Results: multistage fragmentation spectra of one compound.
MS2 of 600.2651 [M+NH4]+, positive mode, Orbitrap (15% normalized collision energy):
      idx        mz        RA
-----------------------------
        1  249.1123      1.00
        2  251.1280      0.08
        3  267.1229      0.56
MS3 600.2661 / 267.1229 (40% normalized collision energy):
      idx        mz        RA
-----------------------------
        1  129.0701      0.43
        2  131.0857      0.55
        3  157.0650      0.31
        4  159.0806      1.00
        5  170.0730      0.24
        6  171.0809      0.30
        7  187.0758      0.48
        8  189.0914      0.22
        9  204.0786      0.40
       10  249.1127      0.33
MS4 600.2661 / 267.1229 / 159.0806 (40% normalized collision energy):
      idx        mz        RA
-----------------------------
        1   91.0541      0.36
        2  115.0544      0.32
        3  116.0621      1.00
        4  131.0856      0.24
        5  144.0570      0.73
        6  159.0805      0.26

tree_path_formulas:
C28H42NO13+, minus C14H23NO8 gives C14H19O5+, minus C3H8O4 gives C11H11O+
Identify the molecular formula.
C28H38O13
Pathway, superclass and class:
Shikimates and Phenylpropanoids; Lignans; Arylnaphthalene and aryltetralin lignans
Record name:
(-)-Lyoniresinol 9'-O-glucoside
Candidate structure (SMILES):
C(OC1OC(CO)C(O)C(O)C1O)C1C(CO)Cc2cc(OC)c(O)c(OC)c2C1c1cc(OC)c(O)c(OC)c1
